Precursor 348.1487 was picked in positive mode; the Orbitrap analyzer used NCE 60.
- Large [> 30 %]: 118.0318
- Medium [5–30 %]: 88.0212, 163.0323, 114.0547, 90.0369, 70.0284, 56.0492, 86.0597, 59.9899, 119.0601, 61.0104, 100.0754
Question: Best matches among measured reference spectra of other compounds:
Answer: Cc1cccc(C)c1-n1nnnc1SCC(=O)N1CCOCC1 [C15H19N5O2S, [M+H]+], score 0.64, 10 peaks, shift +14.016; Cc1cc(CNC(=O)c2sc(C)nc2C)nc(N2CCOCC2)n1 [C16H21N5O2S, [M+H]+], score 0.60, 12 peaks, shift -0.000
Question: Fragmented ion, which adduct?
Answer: [M+H]+
Question: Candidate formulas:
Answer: C16H21N5O2S (-0.5 ppm), C10H20F3N5O5 (-0.7 ppm), C17H27Cl2NO2 (-1.3 ppm); 30 CHNOPSFCl formulas within 5 ppm
Question: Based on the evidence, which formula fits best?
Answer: C16H21N5O2S
Question: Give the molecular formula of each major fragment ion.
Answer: 118.0318 C4H8NOS+, 114.0547 C5H8NO2+, 88.0212 C3H6NS+
Question: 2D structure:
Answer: CC(C)c1ccc(-n2nnnc2SCC(=O)N2CCOCC2)cc1
